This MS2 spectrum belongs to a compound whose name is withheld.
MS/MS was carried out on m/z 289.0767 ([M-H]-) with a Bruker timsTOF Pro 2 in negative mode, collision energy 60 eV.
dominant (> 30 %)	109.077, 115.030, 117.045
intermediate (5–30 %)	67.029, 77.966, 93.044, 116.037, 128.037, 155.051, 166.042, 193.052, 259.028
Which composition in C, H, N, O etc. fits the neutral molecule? C13H14N4O2S. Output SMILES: CC(C)n1cc(S(=O)(=O)Nc2ccccc2C#N)cn1.
